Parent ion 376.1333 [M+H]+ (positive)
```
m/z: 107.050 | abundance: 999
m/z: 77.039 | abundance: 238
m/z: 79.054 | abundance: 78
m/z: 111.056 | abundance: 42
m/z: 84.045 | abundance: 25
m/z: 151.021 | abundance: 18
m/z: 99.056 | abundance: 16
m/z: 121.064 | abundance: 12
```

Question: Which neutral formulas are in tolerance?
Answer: C18H21N3O4S (+2.0 ppm), C11H26N3O7PS (+8.3 ppm), C14H25Cl2F2N3O2 (-8.4 ppm); 102 CHNOPSFCl formulas within 10 ppm
Question: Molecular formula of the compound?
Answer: C18H21N3O4S
Question: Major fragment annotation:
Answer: 111.056 C5H7N2O+; 107.050 C7H7O+; 79.054 C6H7+; 77.039 C6H5+
Question: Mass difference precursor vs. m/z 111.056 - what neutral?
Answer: C13H15NO3S
Question: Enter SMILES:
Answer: Cc1cc(NC(=O)CSCC(=O)N(Cc2cccc(O)c2)C2CC2)no1
Question: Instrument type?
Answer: Bruker timsTOF Pro 2
Question: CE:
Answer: 60 eV
Question: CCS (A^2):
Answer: 180.3
